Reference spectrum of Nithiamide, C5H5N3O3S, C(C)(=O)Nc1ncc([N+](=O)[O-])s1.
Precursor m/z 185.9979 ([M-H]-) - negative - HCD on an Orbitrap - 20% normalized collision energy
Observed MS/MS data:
| m/z | rel. int. |
|---|---|
| 45.993 | 29 |
| 57.975 | 46 |
| 83.025 | 22 |
| 95.978 | 66 |
| 112.981 | 38 |
| 113.989 | 174 |
| 138.997 | 999 |
| 155.999 | 75 |
| 185.997 | 186 |
